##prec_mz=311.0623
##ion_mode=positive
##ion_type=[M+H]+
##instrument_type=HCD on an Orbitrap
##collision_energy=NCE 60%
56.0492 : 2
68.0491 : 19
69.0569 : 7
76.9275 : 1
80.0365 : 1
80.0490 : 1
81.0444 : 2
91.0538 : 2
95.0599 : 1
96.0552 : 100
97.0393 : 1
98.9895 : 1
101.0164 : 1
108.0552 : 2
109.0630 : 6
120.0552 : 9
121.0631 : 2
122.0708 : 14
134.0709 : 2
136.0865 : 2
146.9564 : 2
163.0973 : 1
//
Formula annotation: C12H14N4O2S2
Enter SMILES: O=S(=O)(c1cccs1)N1CCN(c2ncccn2)CC1
